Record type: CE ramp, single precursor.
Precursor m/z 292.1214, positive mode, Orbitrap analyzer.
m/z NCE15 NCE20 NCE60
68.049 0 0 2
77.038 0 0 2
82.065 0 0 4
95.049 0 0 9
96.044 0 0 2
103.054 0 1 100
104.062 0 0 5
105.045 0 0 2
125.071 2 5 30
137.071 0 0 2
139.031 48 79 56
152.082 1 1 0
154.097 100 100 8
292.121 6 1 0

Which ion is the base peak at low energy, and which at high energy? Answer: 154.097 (C7H12N3O+) and 103.054 (C8H7+), respectively.
Question: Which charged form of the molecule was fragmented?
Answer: [M+H]+
Question: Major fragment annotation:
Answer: 154.097 C7H12N3O+, 139.031 C8H8Cl+, 125.071 C6H9N2O+, 103.054 C8H7+
Question: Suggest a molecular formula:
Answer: C15H18ClN3O
Question: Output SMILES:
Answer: CC(c1ccc(Cl)cc1)N1CCc2c(n(C)[nH]c2=O)C1
